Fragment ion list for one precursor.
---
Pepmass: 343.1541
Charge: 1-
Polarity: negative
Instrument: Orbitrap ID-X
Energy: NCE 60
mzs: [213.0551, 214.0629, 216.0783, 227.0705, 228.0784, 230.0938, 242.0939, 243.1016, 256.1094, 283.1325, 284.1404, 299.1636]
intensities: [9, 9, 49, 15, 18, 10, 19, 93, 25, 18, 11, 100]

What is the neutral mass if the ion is [M-H]-? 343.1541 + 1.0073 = 344.1614 Da.
The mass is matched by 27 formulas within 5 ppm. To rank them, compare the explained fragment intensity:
C18H26F2O2S -2.3 ppm, 100%
C20H24O5 -2.9 ppm, 100%
C14H25N4O4P +0.1 ppm, 94%
C11H26FN4O5P -3.2 ppm, 78%
C9H26ClN8O2P +2.6 ppm, 73%
Rather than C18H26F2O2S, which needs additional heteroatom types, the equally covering C20H24O5 is selected (-2.9 ppm, RDBE 9).
Main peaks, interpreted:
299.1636 C19H23O3-, loss of carbon dioxide (CO2)
284.1404 C18H20O3-, loss of C2H3O2
283.1325 C18H19O3-, loss of C2H4O2
256.1094 C16H16O3-, loss of C4H7O2
243.1016 C15H15O3-, loss of C5H8O2
242.0939 C15H14O3-, loss of C5H9O2
228.0784 C14H12O3-, loss of C6H11O2
227.0705 C14H11O3-, loss of C6H12O2
216.0783 C13H12O3-, loss of C7H11O2
Which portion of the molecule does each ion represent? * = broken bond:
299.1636 *C1C(=O)c2cc(C(C)C)c(O)c(O)c2C2(*)CCCC(C)(C)C12
Which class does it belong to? Terpene lactones
Which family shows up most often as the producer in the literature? Lamiaceae
Record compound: Galdosol [C20H24O5] CC(C)c1cc2c(c(O)c1O)C13CCCC(C)(C)C1C(OC3=O)C2=O
